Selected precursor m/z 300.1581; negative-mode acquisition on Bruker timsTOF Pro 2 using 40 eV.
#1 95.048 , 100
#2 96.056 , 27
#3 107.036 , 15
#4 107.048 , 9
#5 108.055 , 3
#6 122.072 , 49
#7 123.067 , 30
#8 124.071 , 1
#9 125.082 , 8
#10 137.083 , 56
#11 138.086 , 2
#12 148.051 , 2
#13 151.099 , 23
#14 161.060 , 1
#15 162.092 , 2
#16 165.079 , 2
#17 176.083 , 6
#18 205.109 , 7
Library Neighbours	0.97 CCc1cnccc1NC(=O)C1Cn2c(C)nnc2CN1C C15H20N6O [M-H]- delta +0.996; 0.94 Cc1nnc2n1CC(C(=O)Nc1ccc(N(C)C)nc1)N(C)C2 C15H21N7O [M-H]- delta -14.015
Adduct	[M-H]-
Neutral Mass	301.1651
Formula	C14H19N7O
Smiles	CCc1ncc(NC(=O)C2Cn3c(C)nnc3CN2C)cn1
Name	N-(2-ethylpyrimidin-5-yl)-3,7-dimethyl-5H,6H,7H,8H-[1,2,4]triazolo[4,3-a]pyrazine-6-carboxamide
